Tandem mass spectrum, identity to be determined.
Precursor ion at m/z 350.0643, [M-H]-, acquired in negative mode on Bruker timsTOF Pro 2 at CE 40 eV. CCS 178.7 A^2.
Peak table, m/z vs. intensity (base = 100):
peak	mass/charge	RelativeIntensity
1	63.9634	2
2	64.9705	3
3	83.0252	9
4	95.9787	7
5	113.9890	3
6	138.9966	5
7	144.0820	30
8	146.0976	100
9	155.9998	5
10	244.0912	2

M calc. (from [M-H]-): 350.0643 + 1.0073 = 351.0716 Da
108 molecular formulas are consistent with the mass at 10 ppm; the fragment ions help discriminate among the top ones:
C14H17Cl2F2N3O -0.3 ppm, 97%
C15H17N3O3S2 +1.3 ppm, 100%
C15H15ClFN5S -1.4 ppm, 97%
C12H18FN3O4S2 -2.0 ppm, 100%
C10H12F3N7O2S -2.7 ppm, 100%
Rather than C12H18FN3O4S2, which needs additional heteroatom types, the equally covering C15H17N3O3S2 is selected (+1.3 ppm, RDBE 9).
MS2 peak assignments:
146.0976 C10H12N-, loss of C5H4N2O3S2
144.0820 C10H10N-, loss of C5H6N2O3S2
138.9966 C5H3N2OS-, loss of C10H13NO2S
95.9787 C3N2S-, loss of C12H16NO3S
Proposed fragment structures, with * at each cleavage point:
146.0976 *N1CCc2cc(C)c(C)cc21
144.0820 *N1CCc2cc(C)c(C)cc21
138.9966 *c1cnc(NC(C)=O)s1
95.9787 *Nc1ncc(*)s1
The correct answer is N-{5-[(5,6-dimethyl-2,3-dihydro-1H-indol-1-yl)sulfonyl]-1,3-thiazol-2-yl}acetamide, C15H17N3O3S2, SMILES CC(=O)Nc1ncc(S(=O)(=O)N2CCc3cc(C)c(C)cc32)s1.
